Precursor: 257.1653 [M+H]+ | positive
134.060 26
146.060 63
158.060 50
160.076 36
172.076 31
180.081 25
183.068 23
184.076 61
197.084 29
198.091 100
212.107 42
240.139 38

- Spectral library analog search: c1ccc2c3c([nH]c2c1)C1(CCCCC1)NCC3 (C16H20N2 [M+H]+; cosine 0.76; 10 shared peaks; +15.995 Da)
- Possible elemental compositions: C8H22ClFN6 (+0.7 ppm), C16H20N2O (+1.8 ppm), C13H21FN2O2 (-2.7 ppm), C6H18F2N8O (+3.4 ppm), C14H25O2P (-4.7 ppm)
- Empirical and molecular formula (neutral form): C16H20N2O
- Assign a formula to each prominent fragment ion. 198.091 C13H12NO+; 184.076 C12H10NO+; 146.060 C9H8NO+
- Predicted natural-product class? Alkaloids / Pseudoalkaloids
- What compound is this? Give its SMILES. CC1=CC2Cc3[nH]c(=O)ccc3C3(C1)NCCCC23
- What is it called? huperzine b
- Known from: Lycopodiastrum casuarinoides, Huperzia serrata, among others
- Instrument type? Orbitrap ID-X
- CE: NCE 60%
